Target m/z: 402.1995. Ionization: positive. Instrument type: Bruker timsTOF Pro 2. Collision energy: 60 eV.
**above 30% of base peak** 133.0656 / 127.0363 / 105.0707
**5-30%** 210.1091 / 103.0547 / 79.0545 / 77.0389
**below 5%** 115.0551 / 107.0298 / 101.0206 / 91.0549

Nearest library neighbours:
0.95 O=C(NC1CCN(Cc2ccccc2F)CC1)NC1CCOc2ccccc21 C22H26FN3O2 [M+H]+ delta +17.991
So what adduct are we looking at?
[M+H]+
Which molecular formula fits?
C22H25F2N3O2
The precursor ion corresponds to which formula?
C22H26F2N3O2+
Product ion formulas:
210.1091 C12H14F2N+, 127.0363 C7H5F2+, 103.0547 C8H7+, 79.0545 C6H7+, 77.0389 C6H5+
Characteristic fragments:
77.0389 = phenyl
What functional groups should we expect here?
tertiary amine, urea, benzene ring, piperidine, aryl fluoride
Proposed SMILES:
O=C(NC1CCN(Cc2ccc(F)c(F)c2)CC1)NC1CCOc2ccccc21
So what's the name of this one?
3-{1-[(3,4-difluorophenyl)methyl]piperidin-4-yl}-1-(3,4-dihydro-2H-1-benzopyran-4-yl)urea
